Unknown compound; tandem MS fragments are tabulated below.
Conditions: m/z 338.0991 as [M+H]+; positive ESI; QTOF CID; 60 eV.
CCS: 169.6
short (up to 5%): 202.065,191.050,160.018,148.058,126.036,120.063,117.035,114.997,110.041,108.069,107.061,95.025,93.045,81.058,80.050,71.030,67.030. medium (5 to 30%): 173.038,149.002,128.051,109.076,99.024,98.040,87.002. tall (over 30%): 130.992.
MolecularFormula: C12H17F2N3O4S. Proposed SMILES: n1(C(C)C)cnc(S(=O)(=O)N2CCC(F)(F)C(C(=O)O)C2)c1.
